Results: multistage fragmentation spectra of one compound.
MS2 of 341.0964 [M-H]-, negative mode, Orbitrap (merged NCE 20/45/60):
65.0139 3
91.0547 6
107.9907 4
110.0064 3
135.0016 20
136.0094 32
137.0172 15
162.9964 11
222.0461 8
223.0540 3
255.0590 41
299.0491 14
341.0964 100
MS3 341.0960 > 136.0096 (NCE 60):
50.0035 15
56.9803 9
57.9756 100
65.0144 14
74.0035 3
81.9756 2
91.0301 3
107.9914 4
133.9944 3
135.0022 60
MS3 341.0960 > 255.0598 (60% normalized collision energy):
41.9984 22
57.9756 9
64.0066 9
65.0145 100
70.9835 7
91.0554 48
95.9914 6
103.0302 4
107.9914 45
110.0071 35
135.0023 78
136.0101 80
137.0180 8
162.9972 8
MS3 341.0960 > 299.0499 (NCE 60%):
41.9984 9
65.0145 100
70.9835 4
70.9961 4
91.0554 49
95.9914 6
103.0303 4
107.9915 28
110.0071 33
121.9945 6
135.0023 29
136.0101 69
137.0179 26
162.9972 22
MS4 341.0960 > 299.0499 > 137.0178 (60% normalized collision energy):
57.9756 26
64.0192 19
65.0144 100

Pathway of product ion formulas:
C18H17N2O3S- -(C12H13O3)-> C6H4N2S-
C18H17N2O3S- -(C4H6O2)-> C14H11N2OS-
C18H17N2O3S- -(C3H6)-> C15H11N2O3S- -(C9H6O3)-> C6H5N2S-
FORMULA: C18H18N2O3S
SMILES: Cc1c(C(=O)OC(C)C)sc(NC(=O)Cc2ccccc2)c1C#N
NAME: isopropyl 4-cyano-3-methyl-5-[(phenylacetyl)amino]-2-thiophenecarboxylate
